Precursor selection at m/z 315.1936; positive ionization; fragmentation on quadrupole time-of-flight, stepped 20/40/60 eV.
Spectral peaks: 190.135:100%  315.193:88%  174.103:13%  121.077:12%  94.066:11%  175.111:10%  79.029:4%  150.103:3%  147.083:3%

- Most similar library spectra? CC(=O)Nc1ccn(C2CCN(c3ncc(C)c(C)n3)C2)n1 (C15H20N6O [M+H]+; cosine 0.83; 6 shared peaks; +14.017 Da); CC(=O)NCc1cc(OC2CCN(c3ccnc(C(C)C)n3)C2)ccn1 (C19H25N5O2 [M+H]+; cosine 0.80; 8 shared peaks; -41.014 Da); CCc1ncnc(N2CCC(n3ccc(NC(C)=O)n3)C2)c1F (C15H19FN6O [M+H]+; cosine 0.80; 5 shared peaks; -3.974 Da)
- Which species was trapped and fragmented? [M+H]+
- Formula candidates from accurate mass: C13H23FN6O2 (-1.0 ppm), C16H22N6O (+2.6 ppm), C17H27FO4 (-9.6 ppm); 23 CHNOPSFCl formulas within 10 ppm
- Formula: C16H22N6O
- Precursor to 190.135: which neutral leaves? C5H7N3O
- What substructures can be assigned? amide; pyrrolidine; pyrazole; pyrimidine
- Compound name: N-(1-{1-[2-(propan-2-yl)pyrimidin-4-yl]pyrrolidin-3-yl}-1H-pyrazol-3-yl)acetamide
- What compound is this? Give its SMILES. CC(=O)Nc1ccn(C2CCN(c3ccnc(C(C)C)n3)C2)n1
